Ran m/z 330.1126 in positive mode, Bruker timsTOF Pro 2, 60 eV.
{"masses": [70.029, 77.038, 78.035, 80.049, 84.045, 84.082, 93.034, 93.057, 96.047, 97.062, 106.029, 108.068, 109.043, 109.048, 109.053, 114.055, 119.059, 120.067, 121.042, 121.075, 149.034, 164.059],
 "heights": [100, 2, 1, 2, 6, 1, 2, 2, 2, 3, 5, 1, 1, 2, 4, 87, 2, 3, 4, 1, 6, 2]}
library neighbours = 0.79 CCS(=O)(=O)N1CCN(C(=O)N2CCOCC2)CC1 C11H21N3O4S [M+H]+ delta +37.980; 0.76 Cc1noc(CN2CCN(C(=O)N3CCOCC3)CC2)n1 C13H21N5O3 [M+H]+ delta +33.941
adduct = [M+H]+
formula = C13H19N3O5S
fragments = 149.034 C7H5N2O2+, 114.055 C5H8NO2+, 109.053 C6H7NO+, 106.029 C6H4NO+, 84.045 C4H6NO+, 70.029 C3H4NO+
groups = aniline nitrogen; sulfonamide; carbamate; benzene ring; morpholine
smiles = CN(C)S(=O)(=O)Nc1cccc(OC(=O)N2CCOCC2)c1
